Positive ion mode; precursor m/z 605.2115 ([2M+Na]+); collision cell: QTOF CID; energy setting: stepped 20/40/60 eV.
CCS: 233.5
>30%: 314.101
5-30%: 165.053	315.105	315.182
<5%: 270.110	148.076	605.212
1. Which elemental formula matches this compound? C15H17NO5
2. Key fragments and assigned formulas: 314.101 C15H17NNaO5+, 270.110 C14H17NNaO3+, 148.076 C9H10NO+
3. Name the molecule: rac-5-[(1R,2S,4S)-7-oxabicyclo[2.2.1]heptane-2-carbonyl]-4H,5H,6H,7H-furo[3,2-c]pyridine-4-carboxylic acid
4. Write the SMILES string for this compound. O=C(O)C1c2ccoc2CCN1C(=O)C1CC2CCC1O2
